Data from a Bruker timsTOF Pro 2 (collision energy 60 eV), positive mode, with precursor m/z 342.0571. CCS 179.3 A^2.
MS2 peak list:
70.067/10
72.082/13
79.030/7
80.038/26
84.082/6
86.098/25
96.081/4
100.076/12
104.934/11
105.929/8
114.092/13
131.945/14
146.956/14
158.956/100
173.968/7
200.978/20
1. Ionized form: [M+H]+
2. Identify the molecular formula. C12H16BrN5O2
3. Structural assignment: CC1CN(C)CC(c2nc(Cn3cc(Br)cn3)no2)O1
4. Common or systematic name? (2R,6R)-2-{3-[(4-bromo-1H-pyrazol-1-yl)methyl]-1,2,4-oxadiazol-5-yl}-4,6-dimethylmorpholine
